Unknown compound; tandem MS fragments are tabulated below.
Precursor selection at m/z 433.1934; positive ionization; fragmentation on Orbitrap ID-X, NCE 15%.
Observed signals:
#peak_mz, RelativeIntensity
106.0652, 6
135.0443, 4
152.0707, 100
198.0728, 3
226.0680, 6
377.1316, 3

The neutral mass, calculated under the [M+H]+ assumption, is 433.1934 - 1.0073 = 432.1861 Da.
Accurate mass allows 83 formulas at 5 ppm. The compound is C23H26F2N2O4 (+0.1 ppm, 11 rings plus double bonds).
Product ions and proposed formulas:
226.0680 C11H10F2NO2+, loss of C12H17NO2
152.0707 C8H10NO2+, loss of C15H17F2NO2
135.0443 C8H7O2+, loss of C15H20F2N2O2
106.0652 C7H8N+, loss of C16H19F2NO4
Interpreted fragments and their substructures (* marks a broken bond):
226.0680 *C(=O)C(C)NC(=O)Cc1cc(F)cc(F)c1
152.0707 *NC(C(=O)O*)c1ccccc1
135.0443 *OC(=O)C(*)c1ccccc1
106.0652 *NC(*)c1ccccc1
Result: dapt | C23H26F2N2O4 | CC(NC(=O)Cc1cc(F)cc(F)c1)C(=O)NC(C(=O)OC(C)(C)C)c1ccccc1
